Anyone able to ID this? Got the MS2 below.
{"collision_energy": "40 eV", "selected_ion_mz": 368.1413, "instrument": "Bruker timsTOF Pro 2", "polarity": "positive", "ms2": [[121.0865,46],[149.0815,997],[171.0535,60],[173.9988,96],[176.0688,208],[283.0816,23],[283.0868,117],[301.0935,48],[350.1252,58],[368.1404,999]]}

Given [M+Na]+, one obtains M = 368.1413 - 22.9892 = 345.1521 Da.
Accurate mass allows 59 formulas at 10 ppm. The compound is C18H23N3O2S (+2.8 ppm, 9 rings plus double bonds).
Here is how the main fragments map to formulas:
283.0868 C14H16N2NaOS+, loss of C4H7NO
176.0688 C8H11NNaO2+, loss of C10H12N2S
173.9988 C7H5NNaOS+, loss of C11H18N2O
171.0535 C8H8N2NaO+, loss of C10H15NOS
149.0815 C7H12NNaO+, loss of C11H11N2OS
121.0865 C6H12NNa+, loss of C12H11N2O2S
Cleavage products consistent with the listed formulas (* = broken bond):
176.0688 *C(=O)CN1CCCCCC1=O
173.9988 *Sc1ccccc1NC(*)=O
149.0815 *CN1CCCCCC1=O
Structure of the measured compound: N-{2-[(1-cyanopropan-2-yl)sulfanyl]phenyl}-2-(2-oxoazepan-1-yl)acetamide, C18H23N3O2S, CC(CC#N)Sc1ccccc1NC(=O)CN1CCCCCC1=O.
